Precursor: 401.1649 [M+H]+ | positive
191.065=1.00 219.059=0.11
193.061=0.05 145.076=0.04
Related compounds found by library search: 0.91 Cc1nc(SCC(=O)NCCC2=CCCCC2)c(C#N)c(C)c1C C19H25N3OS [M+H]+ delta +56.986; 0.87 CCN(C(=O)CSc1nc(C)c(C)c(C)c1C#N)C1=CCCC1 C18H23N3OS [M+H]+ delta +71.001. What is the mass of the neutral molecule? 400.1569. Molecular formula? C20H24N4O3S. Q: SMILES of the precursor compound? Cc1nc(SCC(=O)N2CC(=O)NC(=O)C23CCCCC3)c(C#N)c(C)c1C. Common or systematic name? 2-[(2-{3,5-dioxo-1,4-diazaspiro[5.5]undecan-1-yl}-2-oxoethyl)sulfanyl]-4,5,6-trimethylpyridine-3-carbonitrile. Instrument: Bruker timsTOF Pro 2. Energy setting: 40 eV. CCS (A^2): 198.5.
